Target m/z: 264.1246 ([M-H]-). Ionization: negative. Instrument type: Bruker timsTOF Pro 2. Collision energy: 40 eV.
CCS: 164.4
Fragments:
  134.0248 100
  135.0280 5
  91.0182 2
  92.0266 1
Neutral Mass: 265.1314
Candidate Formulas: C14H19NO4 (+1.8 ppm), C11H20FNO5 (-2.5 ppm), C7H16F5N5 (-2.7 ppm), C15H20FNS (+6.9 ppm); 12 CHNOPSFCl formulas within 10 ppm
Formula: C14H19NO4
Fragments: 134.0248 C7H4NO2-
Smiles: CCOC(=O)COc1cccc(NC(=O)C(C)C)c1
Name: ethyl 2-[3-(2-methylpropanamido)phenoxy]acetate
